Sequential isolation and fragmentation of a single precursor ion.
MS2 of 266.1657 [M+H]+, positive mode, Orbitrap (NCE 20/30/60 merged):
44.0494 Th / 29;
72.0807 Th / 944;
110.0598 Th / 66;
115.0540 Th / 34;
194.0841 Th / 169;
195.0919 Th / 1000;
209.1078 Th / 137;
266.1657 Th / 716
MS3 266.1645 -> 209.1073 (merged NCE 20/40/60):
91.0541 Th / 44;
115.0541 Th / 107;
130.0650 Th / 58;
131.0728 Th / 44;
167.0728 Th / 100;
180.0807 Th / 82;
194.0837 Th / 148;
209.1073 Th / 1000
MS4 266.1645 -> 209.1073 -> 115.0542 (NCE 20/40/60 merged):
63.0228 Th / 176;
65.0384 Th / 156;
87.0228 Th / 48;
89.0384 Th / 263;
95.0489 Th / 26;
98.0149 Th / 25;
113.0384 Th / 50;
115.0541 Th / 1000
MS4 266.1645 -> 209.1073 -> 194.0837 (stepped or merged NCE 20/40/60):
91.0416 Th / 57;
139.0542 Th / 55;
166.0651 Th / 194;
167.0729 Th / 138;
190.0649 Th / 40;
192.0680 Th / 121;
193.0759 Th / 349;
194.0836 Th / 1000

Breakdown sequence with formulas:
C17H20N3+ -(C3H7N)-> C14H13N2+ -(C5H6N2)-> C9H7+
C17H20N3+ -(C3H7N)-> C14H13N2+ -(CH3)-> C13H10N2+
- What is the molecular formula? C17H19N3
- In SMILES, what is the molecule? CN1CCN2c3ncccc3Cc3ccccc3C2C1
- Structure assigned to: mirtazapine
